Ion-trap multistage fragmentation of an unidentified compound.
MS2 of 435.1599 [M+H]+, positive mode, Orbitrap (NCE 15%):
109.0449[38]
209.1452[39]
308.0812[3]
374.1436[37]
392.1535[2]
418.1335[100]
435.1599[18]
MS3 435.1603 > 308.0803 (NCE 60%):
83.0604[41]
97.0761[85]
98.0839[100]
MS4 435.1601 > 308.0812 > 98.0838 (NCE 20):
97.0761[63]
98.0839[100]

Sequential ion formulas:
C21H25ClFN4O3+ -(C7H10FN)-> C14H15ClN3O3+
formula: C21H24ClFN4O3
smiles: CC1CN(Cc2ccc(F)cc2)CCN1C(=O)COc1ccc(Cl)cc1NC(N)=O
